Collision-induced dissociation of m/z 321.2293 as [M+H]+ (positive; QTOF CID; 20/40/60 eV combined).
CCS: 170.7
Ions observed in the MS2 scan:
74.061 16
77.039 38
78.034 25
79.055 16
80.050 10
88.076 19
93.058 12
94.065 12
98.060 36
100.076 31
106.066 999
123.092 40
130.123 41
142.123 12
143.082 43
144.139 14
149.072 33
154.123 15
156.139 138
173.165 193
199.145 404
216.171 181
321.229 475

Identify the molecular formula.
C17H28N4O2
Proposed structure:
CC(C)CN1CCOC(CNC(=O)NCCc2ccncc2)C1
Give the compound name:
3-{[4-(2-methylpropyl)morpholin-2-yl]methyl}-1-[2-(pyridin-4-yl)ethyl]urea
